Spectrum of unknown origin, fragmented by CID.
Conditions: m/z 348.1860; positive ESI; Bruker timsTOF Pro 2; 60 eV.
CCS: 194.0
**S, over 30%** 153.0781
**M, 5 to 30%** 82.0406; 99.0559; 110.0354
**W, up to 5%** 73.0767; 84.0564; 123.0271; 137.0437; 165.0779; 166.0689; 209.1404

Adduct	[M+H]+
Precursor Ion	C17H26N5OS+
Formula	C17H25N5OS
Rdbe	8
Groups	tertiary amine, urea, thiophene, pyrazole
Smiles	CC(C)(C)n1cc(NC(=O)NCCN2CCc3sccc3C2)cn1
